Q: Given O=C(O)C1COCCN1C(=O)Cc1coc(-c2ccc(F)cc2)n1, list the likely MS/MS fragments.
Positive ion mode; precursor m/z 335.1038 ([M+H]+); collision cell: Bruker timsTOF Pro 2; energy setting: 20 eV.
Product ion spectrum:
- tall (30-100%): 86.060, 289.099, 335.104
- medium (5-30%): 132.066, 176.052, 204.046, 222.057, 317.094
CCS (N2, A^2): 175.1
